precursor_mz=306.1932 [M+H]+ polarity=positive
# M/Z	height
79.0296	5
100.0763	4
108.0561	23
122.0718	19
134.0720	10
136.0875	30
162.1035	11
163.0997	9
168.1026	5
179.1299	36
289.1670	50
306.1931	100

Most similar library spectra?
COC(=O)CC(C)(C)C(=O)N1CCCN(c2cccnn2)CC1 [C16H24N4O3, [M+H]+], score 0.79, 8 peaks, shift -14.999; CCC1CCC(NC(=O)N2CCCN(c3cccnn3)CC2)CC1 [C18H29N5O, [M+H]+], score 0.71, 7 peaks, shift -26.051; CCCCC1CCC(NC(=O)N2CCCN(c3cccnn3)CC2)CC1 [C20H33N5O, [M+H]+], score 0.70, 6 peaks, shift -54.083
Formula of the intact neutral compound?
C15H23N5O2
Suggested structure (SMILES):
NCC1CCC(C(=O)N2CCCN(c3ncccn3)CC2)O1
Instrument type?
Bruker timsTOF Pro 2
CE:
stepped 20/40/60 eV
Collision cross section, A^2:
169.7
